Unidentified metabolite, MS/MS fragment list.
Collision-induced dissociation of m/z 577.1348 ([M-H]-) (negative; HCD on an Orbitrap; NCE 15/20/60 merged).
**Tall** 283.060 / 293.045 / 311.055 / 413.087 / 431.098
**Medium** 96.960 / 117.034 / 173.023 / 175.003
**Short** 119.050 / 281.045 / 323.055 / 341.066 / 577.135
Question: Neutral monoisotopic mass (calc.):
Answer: 578.1424
Question: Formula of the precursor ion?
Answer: C30H25O12-
Question: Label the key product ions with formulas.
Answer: 431.098 C21H19O10-, 413.087 C21H17O9-, 311.055 C17H11O6-, 293.045 C17H9O5-, 283.060 C16H11O5-
Question: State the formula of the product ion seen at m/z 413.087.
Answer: C21H17O9-
Question: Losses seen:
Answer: C9H6O2 (a coumaroyl unit) to 431.098
Question: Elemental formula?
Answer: C30H26O12
Question: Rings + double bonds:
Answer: 18
Question: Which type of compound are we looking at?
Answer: Phenylpropanoids and polyketides > Flavonoids
Question: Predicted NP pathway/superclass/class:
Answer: Shikimates and Phenylpropanoids > Flavonoids > Flavones
Question: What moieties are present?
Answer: ester, phenol, alcohol, benzene ring
Question: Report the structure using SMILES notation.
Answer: O=C(C=Cc1ccc(O)cc1)OC1C(c2c(O)cc(O)c3c(=O)cc(-c4ccc(O)cc4)oc23)OC(CO)C(O)C1O
Question: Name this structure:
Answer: Vitexin 2''-O-p-coumarate
